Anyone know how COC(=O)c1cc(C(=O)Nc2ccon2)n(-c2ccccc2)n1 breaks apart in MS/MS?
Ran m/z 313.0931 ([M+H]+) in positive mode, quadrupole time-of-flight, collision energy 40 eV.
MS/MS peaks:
77.0392:6 89.0389:7 111.0197:27 116.0503:58 142.0532:24 143.0605:13 171.0560:100 281.0671:10
